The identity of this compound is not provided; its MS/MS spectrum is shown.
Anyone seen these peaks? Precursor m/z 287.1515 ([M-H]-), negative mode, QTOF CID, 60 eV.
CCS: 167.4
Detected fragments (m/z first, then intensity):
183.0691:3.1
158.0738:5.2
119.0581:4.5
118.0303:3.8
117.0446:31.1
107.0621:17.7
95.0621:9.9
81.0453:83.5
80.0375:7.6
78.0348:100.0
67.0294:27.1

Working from [M-H]-: M = 287.1515 + 1.0073 = 288.1588 Da.
Mass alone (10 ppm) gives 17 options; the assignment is C15H20N4O2, error +0.5 ppm, RDBE 8.
MS2 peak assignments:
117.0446 C7H5N2-, loss of C8H14N2O2
107.0621 C6H7N2-, loss of C9H12N2O2
81.0453 C4H5N2-, loss of C11H14N2O2
78.0348 C5H4N-, loss of C10H15N3O2
67.0294 C3H3N2-, loss of C12H16N2O2
Structural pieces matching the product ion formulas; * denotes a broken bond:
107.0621 *Cc1nccn1CC
78.0348 *c1cccnc1
67.0294 *c1nccn1*
The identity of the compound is c1cn(CC)c(CN(CCC(=O)O)Cc2cccnc2)n1, formula C15H20N4O2.
